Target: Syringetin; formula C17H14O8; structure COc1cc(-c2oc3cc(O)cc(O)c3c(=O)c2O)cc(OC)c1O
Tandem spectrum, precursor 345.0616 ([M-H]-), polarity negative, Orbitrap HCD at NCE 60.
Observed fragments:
287.019 999
315.014 789
259.024 568
203.034 343
231.029 140
215.034 85
243.029 72
271.024 67
151.003 64
163.003 40
187.039 39
330.037 29
329.029 28
107.013 23
